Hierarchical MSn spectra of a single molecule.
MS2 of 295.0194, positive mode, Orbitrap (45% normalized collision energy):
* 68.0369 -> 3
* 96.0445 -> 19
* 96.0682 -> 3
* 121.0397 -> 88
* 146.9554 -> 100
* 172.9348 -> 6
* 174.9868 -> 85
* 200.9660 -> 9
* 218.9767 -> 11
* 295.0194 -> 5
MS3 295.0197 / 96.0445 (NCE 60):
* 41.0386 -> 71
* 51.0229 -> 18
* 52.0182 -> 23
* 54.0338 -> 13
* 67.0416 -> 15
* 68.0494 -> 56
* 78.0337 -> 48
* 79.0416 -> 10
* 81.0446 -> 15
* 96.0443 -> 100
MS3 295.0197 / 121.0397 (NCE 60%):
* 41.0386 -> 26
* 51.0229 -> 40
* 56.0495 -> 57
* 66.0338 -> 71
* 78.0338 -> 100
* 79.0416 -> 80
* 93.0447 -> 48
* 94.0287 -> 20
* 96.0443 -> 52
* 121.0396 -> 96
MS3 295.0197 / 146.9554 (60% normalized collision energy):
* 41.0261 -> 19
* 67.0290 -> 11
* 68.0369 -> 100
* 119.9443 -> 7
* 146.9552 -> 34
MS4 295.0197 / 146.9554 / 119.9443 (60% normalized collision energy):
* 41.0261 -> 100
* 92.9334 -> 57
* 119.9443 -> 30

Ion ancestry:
C11H12BrN4O+, minus C5H7BrN2 gives C6H5N2O+
C11H12BrN4O+, minus C8H8N2O gives C3H4BrN2+, minus CHN gives C2H3BrN+
- By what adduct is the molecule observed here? [M+H]+
- What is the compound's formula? C11H11BrN4O
- Assigned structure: CCn1cc(Br)c(C(=O)Nc2cccnc2)n1
